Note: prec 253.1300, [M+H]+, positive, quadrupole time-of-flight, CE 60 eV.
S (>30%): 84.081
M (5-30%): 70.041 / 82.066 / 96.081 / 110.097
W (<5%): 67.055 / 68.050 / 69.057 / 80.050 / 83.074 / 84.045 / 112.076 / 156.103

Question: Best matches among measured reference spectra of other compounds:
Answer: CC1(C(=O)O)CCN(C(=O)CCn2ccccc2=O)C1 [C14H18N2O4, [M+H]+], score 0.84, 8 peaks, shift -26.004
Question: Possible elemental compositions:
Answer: C11H16N4O3 (+1.9 ppm), C9H18F2N4S (+2.8 ppm), C11H24O2S2 (+3.8 ppm), C10H20O7 (+7.2 ppm), C11H16F4N2 (-8.9 ppm); 11 CHNOPSFCl formulas within 10 ppm
Question: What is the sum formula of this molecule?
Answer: C11H16N4O3
Question: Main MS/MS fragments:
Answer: 112.076 C6H10NO+, 110.097 C7H12N+, 96.081 C6H10N+, 84.081 C5H10N+, 82.066 C5H8N+, 70.041 C2H4N3+
Question: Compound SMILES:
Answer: CC(C(=O)N1CCCCC1C(=O)O)n1cncn1
Question: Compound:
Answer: 1-[2-(1H-1,2,4-triazol-1-yl)propanoyl]piperidine-2-carboxylic acid
